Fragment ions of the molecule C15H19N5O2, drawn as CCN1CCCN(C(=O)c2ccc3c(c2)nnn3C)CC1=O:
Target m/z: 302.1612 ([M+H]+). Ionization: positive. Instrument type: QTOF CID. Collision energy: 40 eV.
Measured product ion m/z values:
77.039 : 3
78.035 : 3
91.019 : 2
104.050 : 47
105.035 : 4
117.022 : 13
132.045 : 100
160.052 : 42
Ion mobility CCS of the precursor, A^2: 172.3
